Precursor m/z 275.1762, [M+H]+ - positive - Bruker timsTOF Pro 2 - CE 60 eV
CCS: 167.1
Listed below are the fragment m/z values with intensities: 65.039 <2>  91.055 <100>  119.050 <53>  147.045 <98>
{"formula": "C16H22N2O2", "smiles": "CC(N)C1CCCN(C(=O)c2ccc3c(c2)CCO3)C1"}
